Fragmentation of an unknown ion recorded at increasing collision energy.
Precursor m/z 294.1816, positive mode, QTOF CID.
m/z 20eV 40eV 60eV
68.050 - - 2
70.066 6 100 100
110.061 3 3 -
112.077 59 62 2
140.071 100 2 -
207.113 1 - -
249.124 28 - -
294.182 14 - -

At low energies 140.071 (C7H10NO2+) dominates the spectrum; 70.066 (C4H8N+) does so at high energies.
1. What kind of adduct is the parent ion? [M+H]+
2. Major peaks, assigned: 249.124 C13H17N2O3+, 140.071 C7H10NO2+, 112.077 C6H10NO+, 70.066 C4H8N+
3. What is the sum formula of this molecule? C15H23N3O3
4. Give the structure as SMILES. CC(=O)N1CCCC1C(=O)NCC(c1ccco1)N(C)C
